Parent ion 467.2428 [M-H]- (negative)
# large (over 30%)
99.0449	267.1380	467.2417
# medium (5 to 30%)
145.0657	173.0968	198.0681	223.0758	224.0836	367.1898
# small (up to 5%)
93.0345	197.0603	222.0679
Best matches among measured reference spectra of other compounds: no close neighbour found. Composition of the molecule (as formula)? C28H36O6. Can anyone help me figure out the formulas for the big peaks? 367.1898 C23H27O4-; 267.1380 C18H19O2-; 99.0449 C5H7O2-. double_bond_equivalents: 11. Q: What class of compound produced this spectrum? Benzenoids > Benzene and substituted derivatives > Diphenylmethanes. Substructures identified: carboxylic acid, benzene ring. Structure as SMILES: CCC(C)(Oc1ccc(C2(c3ccc(OC(C)(CC)C(=O)O)cc3)CCCCC2)cc1)C(=O)O. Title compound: clinofibrate. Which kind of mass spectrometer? Orbitrap ID-X, MSn scans merged into one pseudo-MS2. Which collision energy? NCE 20/30/40/60 merged.
